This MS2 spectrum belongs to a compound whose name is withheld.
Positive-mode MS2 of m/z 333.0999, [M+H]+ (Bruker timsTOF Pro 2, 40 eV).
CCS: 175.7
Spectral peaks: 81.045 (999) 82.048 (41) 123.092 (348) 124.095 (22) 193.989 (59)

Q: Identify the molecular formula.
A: C13H15F3N4OS
Q: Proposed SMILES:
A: Cc1nc(C(F)(F)F)sc1C(=O)NCc1ccn(C(C)C)n1
Q: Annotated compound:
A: 4-methyl-N-{[1-(propan-2-yl)-1H-pyrazol-3-yl]methyl}-2-(trifluoromethyl)-1,3-thiazole-5-carboxamide
